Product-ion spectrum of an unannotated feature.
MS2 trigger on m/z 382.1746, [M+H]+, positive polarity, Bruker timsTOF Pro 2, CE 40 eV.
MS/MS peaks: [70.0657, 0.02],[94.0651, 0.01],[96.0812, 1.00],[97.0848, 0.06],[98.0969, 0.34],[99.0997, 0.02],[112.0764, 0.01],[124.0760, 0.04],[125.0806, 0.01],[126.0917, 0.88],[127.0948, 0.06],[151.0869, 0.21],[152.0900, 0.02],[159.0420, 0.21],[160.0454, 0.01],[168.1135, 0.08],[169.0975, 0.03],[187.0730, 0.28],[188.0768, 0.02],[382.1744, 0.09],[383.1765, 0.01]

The [M+H]+ assignment implies a neutral mass of 382.1746 - 1.0073 = 381.1673 Da.
formula_candidates=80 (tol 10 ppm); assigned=C19H22F3N3O2; error=+2.4 ppm; rdbe=9
Assigned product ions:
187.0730 C10H10F3+, loss of C9H13N3O2
168.1135 C8H14N3O+, loss of C11H9F3O
151.0869 C8H11N2O+, loss of C11H12F3NO
126.0917 C7H12NO+, loss of C12H11F3N2O
124.0760 C7H10NO+, loss of C12H13F3N2O
98.0969 C6H12N+, loss of C13H11F3N2O2
96.0812 C6H10N+, loss of C13H13F3N2O2
Formula C19H22F3N3O2 - structure CC(C)(c1ccc(C(F)(F)F)cc1)c1nc(C2CN3CCCC3CO2)no1.
